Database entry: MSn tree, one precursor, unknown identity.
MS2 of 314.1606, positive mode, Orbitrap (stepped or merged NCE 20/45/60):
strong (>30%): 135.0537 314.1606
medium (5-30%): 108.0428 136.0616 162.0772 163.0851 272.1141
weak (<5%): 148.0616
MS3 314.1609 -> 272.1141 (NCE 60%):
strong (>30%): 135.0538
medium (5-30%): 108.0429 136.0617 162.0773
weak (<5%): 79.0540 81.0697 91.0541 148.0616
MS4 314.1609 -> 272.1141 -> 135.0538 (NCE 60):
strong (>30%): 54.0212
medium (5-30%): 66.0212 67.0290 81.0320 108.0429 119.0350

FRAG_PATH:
C16H20N5O2+ -(C3H6)-> C13H14N5O2+ -(C8H9O2)-> C5H5N5+
Adduct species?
[M+H]+
Predicted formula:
C16H19N5O2
Enter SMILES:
c1cc(OC(C)C)ccc1OCCn1cnc2c(N)ncnc21
